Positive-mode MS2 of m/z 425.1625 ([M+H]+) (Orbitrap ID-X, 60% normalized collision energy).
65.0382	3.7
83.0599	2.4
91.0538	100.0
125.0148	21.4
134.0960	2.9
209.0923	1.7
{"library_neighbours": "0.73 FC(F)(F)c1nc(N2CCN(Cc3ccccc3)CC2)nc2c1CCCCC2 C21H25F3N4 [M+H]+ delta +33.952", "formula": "C24H25ClN2O3", "fragments": "125.0148 C7H6Cl+; 91.0538 C7H7+; 65.0382 C5H5+", "rdbe": "13", "smiles": "C(c1cc(=O)c(OCc2cccc(Cl)c2)co1)N1CCN(Cc2ccccc2)CC1"}
